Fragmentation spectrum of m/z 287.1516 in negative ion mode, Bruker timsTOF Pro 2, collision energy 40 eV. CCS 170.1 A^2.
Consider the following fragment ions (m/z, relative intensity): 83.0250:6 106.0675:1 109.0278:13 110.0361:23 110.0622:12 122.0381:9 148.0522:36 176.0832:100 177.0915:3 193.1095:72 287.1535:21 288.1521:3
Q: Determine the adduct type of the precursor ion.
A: [M-H]-
Q: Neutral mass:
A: 288.1586
Q: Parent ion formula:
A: C15H19N4O2-
Q: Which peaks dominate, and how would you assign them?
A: 193.1095 C9H13N4O-, 176.0832 C9H10N3O-, 148.0522 C7H6N3O-
Q: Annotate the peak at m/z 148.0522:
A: C7H6N3O-
Q: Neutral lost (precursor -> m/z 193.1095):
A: C6H6O
Q: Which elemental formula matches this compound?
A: C15H20N4O2
Q: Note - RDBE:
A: 8
Q: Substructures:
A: amide; aniline nitrogen; piperidine
Q: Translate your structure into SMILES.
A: O=C(NC1CCCN(c2ncc[nH]c2=O)C1)C1CC=CC1
Q: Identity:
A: N-[1-(3-oxo-3,4-dihydropyrazin-2-yl)piperidin-3-yl]cyclopent-3-ene-1-carboxamide
